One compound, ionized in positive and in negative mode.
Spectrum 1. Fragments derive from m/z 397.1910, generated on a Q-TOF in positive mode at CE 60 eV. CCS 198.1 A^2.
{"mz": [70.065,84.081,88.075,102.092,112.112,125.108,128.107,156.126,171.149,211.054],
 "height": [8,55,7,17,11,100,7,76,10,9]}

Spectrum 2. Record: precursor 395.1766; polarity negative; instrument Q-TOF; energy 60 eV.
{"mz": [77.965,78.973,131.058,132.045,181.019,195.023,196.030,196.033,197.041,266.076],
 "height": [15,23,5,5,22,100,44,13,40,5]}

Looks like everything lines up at 396.1837 from 397.1910 as [M+H]+, 396.1839 from 395.1766 as [M-H]- neutral.
1. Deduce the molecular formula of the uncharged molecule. C18H28N4O4S
2. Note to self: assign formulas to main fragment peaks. from the [M-H]- precursor, 196.030 C8H8N2O2S-; 195.023 C8H7N2O2S-; 78.973 HNO2S-; 77.965 NO2S-
3. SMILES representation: CC1CN(CC(=O)N2CCc3cc(S(N)(=O)=O)ccc32)CC(C)N1CCO
4. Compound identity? 1-{2-[(3R,5S)-4-(2-hydroxyethyl)-3,5-dimethylpiperazin-1-yl]acetyl}-2,3-dihydro-1H-indole-5-sulfonamide
